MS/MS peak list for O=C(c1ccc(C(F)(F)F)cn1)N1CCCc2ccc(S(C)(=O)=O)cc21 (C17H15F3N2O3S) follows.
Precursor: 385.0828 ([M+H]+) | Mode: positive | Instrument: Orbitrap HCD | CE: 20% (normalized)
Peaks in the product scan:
164.0319 14
192.0267 79
305.0900 2
306.0977 100
365.0762 3
385.0824 65
